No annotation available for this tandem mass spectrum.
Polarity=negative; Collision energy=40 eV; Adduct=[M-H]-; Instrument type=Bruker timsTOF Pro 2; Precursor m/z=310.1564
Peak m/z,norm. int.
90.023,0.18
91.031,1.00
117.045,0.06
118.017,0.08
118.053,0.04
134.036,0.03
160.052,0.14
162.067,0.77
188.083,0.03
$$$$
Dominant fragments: 162.067 C8H8N3O-; 160.052 C8H6N3O-; 118.017 C6H2N2O-; 91.031 C5H3N2-; 90.023 C5H2N2-. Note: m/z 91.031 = C5H3N2-. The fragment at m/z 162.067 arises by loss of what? C10H12O. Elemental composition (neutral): C18H21N3O2. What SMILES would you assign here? CCN(C(=O)c1cc(C#N)c[nH]1)C(C)Cc1ccc(OC)cc1.
